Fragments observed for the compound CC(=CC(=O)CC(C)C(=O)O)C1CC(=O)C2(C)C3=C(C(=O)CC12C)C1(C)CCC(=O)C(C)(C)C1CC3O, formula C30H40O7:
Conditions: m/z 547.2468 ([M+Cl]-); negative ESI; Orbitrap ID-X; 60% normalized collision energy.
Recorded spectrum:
tall, >30%: 149.0600 [C9H9O2-]; 285.1847 [C19H25O2-]. medium, 5-30%: 97.0651 [C6H9O-]; 119.0857 [C9H11-]; 147.0808 [C10H11O-]; 187.1121 [C13H15O-]; 247.1344; 283.1695 [C19H23O2-]; 301.1804 [C19H25O3-]; 313.1418.
